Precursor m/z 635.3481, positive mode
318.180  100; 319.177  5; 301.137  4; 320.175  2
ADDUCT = [2M+H]+
FORMULA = C15H22F3N3O
RDBE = 5
INSTRUMENT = Bruker timsTOF Pro 2
COLLISION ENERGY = 20 eV
CCS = 257.0
